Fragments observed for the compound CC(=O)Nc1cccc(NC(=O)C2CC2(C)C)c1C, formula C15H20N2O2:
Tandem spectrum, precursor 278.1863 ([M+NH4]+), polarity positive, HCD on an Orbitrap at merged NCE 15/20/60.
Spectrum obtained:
m/z       Intensity assignment
41.0384   35        C3H5+
43.0177   24        C2H3O+
69.0696   80        C5H9+
79.0539   41        C6H7+
97.0645   192       C6H9O+
106.0649  76        C7H8N+
108.0680  33
123.0915  232       C7H11N2+
124.0755  78
149.0709  21        C8H9N2O+
165.1022  44        C9H13N2O+
191.0813  36        C10H11N2O2+
243.1491  46        C15H19N2O+
261.1596  999       C15H21N2O2+
